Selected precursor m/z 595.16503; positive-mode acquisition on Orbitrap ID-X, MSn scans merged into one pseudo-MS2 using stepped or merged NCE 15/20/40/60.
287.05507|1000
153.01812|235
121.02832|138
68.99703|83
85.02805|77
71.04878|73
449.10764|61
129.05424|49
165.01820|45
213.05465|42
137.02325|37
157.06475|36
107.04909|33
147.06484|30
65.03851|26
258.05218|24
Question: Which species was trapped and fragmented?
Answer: [M+H]+
Question: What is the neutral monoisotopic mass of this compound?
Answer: 594.1585
Question: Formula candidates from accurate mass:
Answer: C23H30Cl2F2N6O6 (+0.9 ppm), C27H30O15 (-1.2 ppm), C26H24F5N6O3P (+1.7 ppm), C22H36ClFO13S (+4.8 ppm); 450 CHNOPSFCl formulas within 5 ppm
Question: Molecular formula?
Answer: C27H30O15
Question: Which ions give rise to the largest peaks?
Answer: 287.05507 C15H11O6+; 153.01812 C7H5O4+; 121.02832 C7H5O2+; 85.02805 C4H5O2+; 68.99703 C3HO2+
Question: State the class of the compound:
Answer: Flavonoids / Flavonoid glycosides
Question: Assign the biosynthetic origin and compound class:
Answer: Shikimates and Phenylpropanoids > Flavonoids > Flavonols
Question: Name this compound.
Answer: Kaempferol 3-robinobioside
Question: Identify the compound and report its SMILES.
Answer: CC1OC(OCC2OC(Oc3c(-c4ccc(O)cc4)oc4cc(O)cc(O)c4c3=O)C(O)C(O)C2O)C(O)C(O)C1O
